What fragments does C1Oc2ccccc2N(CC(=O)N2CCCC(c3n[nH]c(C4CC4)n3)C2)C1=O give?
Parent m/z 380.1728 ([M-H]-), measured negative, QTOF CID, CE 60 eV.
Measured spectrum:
strong (>30%): 122.0718 [C6H8N3-] 191.1304 [C10H15N4-]
medium (5-30%): 121.0637 134.0722 [C7H8N3-] 189.1147 [C10H13N4-]
weak (<5%): 148.0879 [C8H10N3-]
CCS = 190.5
